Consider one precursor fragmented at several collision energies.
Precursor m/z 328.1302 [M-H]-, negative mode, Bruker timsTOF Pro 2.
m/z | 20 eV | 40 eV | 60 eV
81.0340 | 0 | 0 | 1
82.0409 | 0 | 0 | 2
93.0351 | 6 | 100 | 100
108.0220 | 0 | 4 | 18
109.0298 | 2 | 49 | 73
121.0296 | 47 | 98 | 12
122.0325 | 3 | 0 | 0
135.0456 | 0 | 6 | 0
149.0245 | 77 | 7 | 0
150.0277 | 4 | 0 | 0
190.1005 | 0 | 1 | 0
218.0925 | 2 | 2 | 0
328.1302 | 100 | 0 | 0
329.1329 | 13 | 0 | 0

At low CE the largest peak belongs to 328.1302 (C17H18N3O4-); by high CE, 93.0351 (C6H5O-) is largest.
fragments	149.0245 C8H5O3-; 121.0296 C7H5O2-; 109.0298 C6H5O2-; 108.0220 C4H2N3O-; 93.0351 C6H5O-
formula	C17H19N3O4
name	N-{1-[(oxolan-3-yl)methyl]-1H-pyrazol-5-yl}-2,3-dihydro-1,4-benzodioxine-2-carboxamide
smiles	O=C(Nc1ccnn1CC1CCOC1)C1COc2ccccc2O1
